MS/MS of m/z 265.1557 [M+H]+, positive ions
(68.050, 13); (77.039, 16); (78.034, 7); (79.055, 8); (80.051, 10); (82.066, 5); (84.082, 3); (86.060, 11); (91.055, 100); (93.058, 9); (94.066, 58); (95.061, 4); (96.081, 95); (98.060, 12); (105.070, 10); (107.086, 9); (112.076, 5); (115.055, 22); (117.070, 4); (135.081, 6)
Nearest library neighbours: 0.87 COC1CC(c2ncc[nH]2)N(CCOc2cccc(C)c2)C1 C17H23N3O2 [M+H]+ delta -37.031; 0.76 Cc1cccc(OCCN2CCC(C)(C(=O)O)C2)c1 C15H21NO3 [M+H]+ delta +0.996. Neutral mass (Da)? 264.1474. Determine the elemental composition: C14H20N2O3. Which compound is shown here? 4-hydroxy-1-[2-(4-methylphenoxy)ethyl]pyrrolidine-2-carboxamide. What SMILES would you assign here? Cc1ccc(OCCN2CC(O)CC2C(N)=O)cc1. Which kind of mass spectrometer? Bruker timsTOF Pro 2. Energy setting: 60 eV. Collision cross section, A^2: 164.9.
